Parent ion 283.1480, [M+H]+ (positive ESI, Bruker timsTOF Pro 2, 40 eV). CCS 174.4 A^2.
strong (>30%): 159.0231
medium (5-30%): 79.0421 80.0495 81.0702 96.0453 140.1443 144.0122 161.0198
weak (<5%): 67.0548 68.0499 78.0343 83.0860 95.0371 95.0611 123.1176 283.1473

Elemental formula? C14H22N2O2S. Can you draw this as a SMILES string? S(=O)(=O)(NCC1CCCCCCC1)c1cccnc1.
